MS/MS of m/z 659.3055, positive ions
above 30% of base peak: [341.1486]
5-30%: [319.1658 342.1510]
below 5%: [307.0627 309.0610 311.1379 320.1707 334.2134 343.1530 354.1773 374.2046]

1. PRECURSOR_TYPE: [2M+Na]+
2. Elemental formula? C17H22N2O4
3. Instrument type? Bruker timsTOF Pro 2
4. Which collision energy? 40 eV
5. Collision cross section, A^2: 254.7
